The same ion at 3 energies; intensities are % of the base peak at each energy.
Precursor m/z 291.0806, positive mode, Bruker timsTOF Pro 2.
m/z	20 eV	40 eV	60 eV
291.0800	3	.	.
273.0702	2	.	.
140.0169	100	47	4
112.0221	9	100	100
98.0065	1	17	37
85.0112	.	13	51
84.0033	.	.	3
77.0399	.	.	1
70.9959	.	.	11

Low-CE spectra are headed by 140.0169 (C6H6NOS+); high-CE spectra are headed by 112.0221 (C5H6NS+).
1. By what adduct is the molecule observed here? [M+H]+
2. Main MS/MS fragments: 140.0169 C6H6NOS+, 112.0221 C5H6NS+, 98.0065 C4H4NS+
3. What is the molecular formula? C14H14N2O3S
4. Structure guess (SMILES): c1cc(NC(=O)CCc2cscn2)cc(C)c1C(=O)O
